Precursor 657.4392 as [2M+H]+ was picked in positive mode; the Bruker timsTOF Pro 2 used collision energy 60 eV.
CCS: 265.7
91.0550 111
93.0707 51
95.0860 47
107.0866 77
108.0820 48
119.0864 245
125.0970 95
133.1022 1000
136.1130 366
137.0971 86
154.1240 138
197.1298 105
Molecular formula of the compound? C20H28N2O2. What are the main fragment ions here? 154.1240 C9H16NO+, 136.1130 C9H14N+, 133.1022 C10H13+, 119.0864 C9H11+, 91.0550 C7H7+. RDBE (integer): 8. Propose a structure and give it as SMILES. Cc1cccc(C(C)NC(=O)NCC23CC2COC32CCC2)c1C.
